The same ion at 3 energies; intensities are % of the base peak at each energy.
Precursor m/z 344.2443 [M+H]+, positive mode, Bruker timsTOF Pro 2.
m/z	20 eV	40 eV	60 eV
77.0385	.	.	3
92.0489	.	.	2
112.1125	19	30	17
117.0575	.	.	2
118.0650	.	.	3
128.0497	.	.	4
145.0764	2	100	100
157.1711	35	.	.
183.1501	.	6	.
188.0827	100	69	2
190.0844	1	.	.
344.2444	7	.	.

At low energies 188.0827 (C10H10N3O+) dominates the spectrum; 145.0764 (C9H9N2+) does so at high energies.
Question: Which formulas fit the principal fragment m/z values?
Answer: 188.0827 C10H10N3O+, 157.1711 C9H21N2+, 145.0764 C9H9N2+, 112.1125 C7H14N+
Question: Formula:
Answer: C19H29N5O
Question: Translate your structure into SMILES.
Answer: CN(C)CCC1CCN(C(=O)NCc2nc3ccccc3n2C)CC1
